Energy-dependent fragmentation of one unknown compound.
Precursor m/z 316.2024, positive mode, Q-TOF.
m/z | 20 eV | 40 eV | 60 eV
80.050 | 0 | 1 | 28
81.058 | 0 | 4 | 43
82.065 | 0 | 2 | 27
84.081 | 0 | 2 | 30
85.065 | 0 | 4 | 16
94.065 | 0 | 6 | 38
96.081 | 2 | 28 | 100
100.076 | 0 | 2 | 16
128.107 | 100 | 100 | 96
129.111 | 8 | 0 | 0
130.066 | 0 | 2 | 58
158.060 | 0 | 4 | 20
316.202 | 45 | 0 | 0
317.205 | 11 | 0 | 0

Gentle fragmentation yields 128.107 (C7H14NO+) as the main ion, while stronger fragmentation makes 96.081 (C6H10N+) the main ion.
1. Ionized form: [M+H]+
2. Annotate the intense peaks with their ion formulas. 158.060 C10H8NO+, 130.066 C9H8N+, 128.107 C7H14NO+, 100.076 C5H10NO+, 96.081 C6H10N+, 94.065 C6H8N+, 85.065 C5H9O+, 84.081 C5H10N+
3. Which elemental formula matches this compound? C18H25N3O2
4. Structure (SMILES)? COC1CC(CN(C)Cc2cc3ccccc3[nH]c2=O)N(C)C1
5. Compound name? 3-[({[(2S,4S)-4-methoxy-1-methylpyrrolidin-2-yl]methyl}(methyl)amino)methyl]-1,2-dihydroquinolin-2-one
